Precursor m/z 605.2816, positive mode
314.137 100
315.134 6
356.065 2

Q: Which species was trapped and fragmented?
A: [2M+Na]+
Q: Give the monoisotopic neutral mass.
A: 291.1471
Q: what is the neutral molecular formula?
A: C16H21NO4
Q: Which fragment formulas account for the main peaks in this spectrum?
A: 314.137 C16H21NNaO4+
Q: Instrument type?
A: Bruker timsTOF Pro 2
Q: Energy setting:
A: 20 eV
Q: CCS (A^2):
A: 224.1
